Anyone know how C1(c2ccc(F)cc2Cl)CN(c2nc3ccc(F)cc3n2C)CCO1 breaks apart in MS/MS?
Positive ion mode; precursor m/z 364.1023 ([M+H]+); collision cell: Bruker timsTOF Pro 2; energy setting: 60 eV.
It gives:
#MZ, RA, ion
150.059, 100, 
149.052, 87, 
176.063, 71, 
284.100, 54, 
269.077, 45, 
164.062, 44, C8H7FN3+
137.052, 44, 
134.053, 34, 
192.094, 34, 
165.071, 32, C10H10FO+
133.045, 19, 
136.044, 19, C7H5FN2+
257.089, 18, 
110.041, 16, 
282.084, 14, C16H10F2N3+
143.007, 14, 
124.057, 13, 
169.022, 13, 
122.041, 12, 
163.067, 9, 
Ion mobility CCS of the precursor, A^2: 179.0
